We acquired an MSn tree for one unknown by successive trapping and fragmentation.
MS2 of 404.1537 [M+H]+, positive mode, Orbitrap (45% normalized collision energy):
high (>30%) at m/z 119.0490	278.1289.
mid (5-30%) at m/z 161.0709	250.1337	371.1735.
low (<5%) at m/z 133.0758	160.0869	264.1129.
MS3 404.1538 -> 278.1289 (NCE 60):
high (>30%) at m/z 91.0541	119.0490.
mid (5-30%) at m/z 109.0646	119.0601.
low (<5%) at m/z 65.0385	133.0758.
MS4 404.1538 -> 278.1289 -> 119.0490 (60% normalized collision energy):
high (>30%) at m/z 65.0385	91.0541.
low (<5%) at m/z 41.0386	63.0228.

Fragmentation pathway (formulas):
C22H22N5OS+ -(C5H6N2S)-> C17H16N3O+ -(C9H9N3)-> C8H7O+
FORMULA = C22H21N5OS
NAME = 4-methyl-N-(1-methyl-2-{[(4-methyl-2-pyrimidinyl)sulfanyl]methyl}-1H-benzimidazol-5-yl)benzamide
SMILES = Cc1ccc(C(=O)Nc2ccc3c(c2)nc(CSc2nccc(C)n2)n3C)cc1
